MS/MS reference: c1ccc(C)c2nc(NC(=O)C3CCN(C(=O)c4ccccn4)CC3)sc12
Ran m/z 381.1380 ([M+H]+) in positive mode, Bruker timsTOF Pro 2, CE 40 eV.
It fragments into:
78.034 ... 29 <C5H4N+>
106.029 ... 54 <C6H4NO+>
135.056 ... 36 <C7H7N2O+>
160.077 ... 2 <C10H10NO+>
165.049 ... 100 <C8H9N2S+>
171.093 ... 4 <C11H11N2+>
189.103 ... 94 <C11H13N2O+>
199.087 ... 4 <C12H11N2O+>
217.098 ... 17 <C12H13N2O2+>
241.080 ... 6 <C14H13N2S+>
270.070 ... 9 <C14H12N3OS+>
CCS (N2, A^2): 184.5
